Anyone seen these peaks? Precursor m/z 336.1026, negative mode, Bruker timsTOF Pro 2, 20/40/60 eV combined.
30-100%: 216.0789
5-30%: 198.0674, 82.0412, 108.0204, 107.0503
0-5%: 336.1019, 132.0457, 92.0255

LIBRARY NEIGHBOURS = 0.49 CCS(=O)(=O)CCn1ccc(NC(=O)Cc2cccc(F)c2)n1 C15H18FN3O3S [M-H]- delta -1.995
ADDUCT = [M-H]-
FORMULA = C15H19N3O4S
SMILES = CCS(=O)(=O)CCn1ccc(NC(=O)c2ccc(C)cc2O)n1
NAME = N-{1-[2-(ethanesulfonyl)ethyl]-1H-pyrazol-3-yl}-2-hydroxy-4-methylbenzamide
